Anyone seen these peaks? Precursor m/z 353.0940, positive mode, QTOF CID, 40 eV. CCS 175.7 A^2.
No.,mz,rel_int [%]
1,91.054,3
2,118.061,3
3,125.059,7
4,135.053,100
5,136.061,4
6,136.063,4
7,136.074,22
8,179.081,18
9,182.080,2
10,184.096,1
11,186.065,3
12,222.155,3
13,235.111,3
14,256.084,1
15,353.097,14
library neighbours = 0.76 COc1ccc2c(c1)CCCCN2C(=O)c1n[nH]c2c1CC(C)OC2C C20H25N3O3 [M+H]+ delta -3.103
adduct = [M+Na]+
candidate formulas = C14H19FN2O4S (-0.5 ppm), C16H20ClFO4 (+4.1 ppm), C14H22ClF3OS (+4.8 ppm), C16H21Cl2FN2 (-5.5 ppm), C11H23O9P (-9.7 ppm); 72 CHNOPSFCl formulas within 10 ppm
formula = C14H19FN2O4S
fragments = 136.074 C6H11NNaO+, 135.053 C5H8N2NaO+, 125.059 C7H9O2+
rdbe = 6
groups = amide; methoxy; sulfonamide; benzene ring; pyrrolidine; aryl fluoride
smiles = COCC1(C(N)=O)CCCN1S(=O)(=O)c1ccc(C)cc1F
name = 1-(2-fluoro-4-methylbenzenesulfonyl)-2-(methoxymethyl)pyrrolidine-2-carboxamide
